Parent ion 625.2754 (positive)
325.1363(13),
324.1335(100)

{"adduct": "[2M+Na]+", "neutral_mass": "301.1426", "formula": "C16H19N3O3", "precursor_ion": "C32H38N6NaO6+", "rdbe": "9", "instrument": "Bruker timsTOF Pro 2", "collision_energy": "20/40/60 eV combined", "ccs": "244.4"}
